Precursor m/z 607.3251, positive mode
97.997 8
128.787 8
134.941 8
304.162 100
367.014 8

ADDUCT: [2M+H]+
FORMULA: C16H21N3O3
PRECURSOR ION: C32H43N6O6+
SMILES: n1cc(C(=O)NC2(C(=O)O)CC2)ccc1N1CCCCCC1
NAME: 1-[6-(azepan-1-yl)pyridine-3-amido]cyclopropane-1-carboxylic acid
INSTRUMENT: Bruker timsTOF Pro 2
COLLISION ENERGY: 40 eV
CCS: 232.3
